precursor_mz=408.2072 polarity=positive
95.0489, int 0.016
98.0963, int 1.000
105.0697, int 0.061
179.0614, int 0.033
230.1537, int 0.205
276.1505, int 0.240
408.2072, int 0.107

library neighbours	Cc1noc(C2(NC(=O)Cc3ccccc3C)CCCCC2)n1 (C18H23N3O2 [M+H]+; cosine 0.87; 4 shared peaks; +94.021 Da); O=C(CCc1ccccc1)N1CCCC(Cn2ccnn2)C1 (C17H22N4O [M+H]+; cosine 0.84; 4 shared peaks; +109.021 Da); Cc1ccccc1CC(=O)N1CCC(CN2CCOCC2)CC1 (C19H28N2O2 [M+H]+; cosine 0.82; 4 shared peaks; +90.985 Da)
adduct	[M+H]+
formula	C24H26FN3O2
rdbe	13
groups	amide, benzene ring, piperidine, pyrimidine, aryl fluoride
smiles	Cc1cccc(CC(=O)N2CCC(Cn3c(C)nc4cc(F)ccc4c3=O)CC2)c1
instrument	Orbitrap ID-X
collision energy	NCE 30
